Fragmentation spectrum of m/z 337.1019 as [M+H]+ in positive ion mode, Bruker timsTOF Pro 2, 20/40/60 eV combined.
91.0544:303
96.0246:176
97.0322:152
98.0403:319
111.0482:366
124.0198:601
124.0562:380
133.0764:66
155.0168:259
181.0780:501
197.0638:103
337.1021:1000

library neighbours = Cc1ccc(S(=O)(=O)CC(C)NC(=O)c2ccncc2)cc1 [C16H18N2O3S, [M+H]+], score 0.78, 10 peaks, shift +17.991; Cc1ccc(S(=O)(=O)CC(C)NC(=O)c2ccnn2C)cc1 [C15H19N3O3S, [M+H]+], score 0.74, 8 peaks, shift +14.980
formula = C16H17FN2O3S
fragments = 181.0780 C9H10FN2O+; 124.0198 C6H3FNO+; 98.0403 C5H5FN+; 96.0246 C5H3FN+; 91.0544 C7H7+
smiles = Cc1ccc(S(=O)(=O)CC(C)NC(=O)c2ccncc2F)cc1
